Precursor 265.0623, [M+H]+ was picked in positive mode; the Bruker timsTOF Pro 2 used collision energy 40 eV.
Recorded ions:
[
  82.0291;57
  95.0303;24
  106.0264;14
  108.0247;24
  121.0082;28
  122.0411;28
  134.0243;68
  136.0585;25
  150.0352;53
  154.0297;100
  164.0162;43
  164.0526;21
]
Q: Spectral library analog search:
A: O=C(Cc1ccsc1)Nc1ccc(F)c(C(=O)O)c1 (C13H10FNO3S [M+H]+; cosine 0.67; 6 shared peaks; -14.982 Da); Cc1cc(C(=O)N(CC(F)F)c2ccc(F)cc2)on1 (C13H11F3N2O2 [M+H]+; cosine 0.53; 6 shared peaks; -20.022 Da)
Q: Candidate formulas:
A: C12H9FN2O4 (+1.5 ppm), C8H8N8OS (+3.2 ppm), C10H14F2N2S2 (-6.1 ppm); 40 CHNOPSFCl formulas within 10 ppm
Q: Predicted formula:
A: C12H9FN2O4
Q: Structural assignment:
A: Cc1cc(C(=O)Nc2ccc(F)c(C(=O)O)c2)on1
